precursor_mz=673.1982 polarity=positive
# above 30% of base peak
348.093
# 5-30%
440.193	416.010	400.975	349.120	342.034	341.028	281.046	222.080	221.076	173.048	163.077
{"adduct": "[2M+Na]+", "formula": "C15H14F3N3O2", "smiles": "O=C(c1cc(F)c(F)c(O)c1F)N1CCCC(n2cccn2)C1", "instrument": "Bruker timsTOF Pro 2", "collision_energy": "60 eV", "ccs": "242.1"}
